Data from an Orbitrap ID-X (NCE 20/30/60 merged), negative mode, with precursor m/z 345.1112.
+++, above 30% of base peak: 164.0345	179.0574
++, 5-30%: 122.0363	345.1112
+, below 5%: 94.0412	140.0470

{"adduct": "[M-H]-", "candidate_formulas": "C16H23ClO6 (+0.5 ppm), C15H15FN6O3 (-1.4 ppm), C11H24Cl2N4O4 (+2.9 ppm); 47 CHNOPSFCl formulas within 5 ppm", "formula": "C15H15FN6O3", "precursor_ion": "C15H14FN6O3-", "fragments": "179.0574 C7H7N4O2-", "rdbe": "11", "groups": "amide, pyridine, imidazole, pyrimidine, aryl fluoride", "smiles": "Cn1c(=O)c2c(ncn2CCC(=O)Nc2ccncc2F)n(C)c1=O"}
